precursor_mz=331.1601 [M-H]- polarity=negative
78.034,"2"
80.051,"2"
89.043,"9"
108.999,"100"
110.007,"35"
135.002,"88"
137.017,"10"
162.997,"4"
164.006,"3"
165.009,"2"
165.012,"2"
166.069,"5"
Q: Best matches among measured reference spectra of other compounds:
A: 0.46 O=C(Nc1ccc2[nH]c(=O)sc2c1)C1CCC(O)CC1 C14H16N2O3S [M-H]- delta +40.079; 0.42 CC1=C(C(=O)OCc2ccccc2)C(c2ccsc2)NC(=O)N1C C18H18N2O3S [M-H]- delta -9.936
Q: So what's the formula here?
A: C17H24N4OS
Q: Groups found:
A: nitrile, urea, thioether, pyridine, piperidine
Q: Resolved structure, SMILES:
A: CC(C)(C)Sc1cc(CNC(=O)N2CCC(C#N)CC2)ccn1
Q: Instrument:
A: Bruker timsTOF Pro 2
Q: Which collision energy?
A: 60 eV
Q: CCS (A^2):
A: 188.8
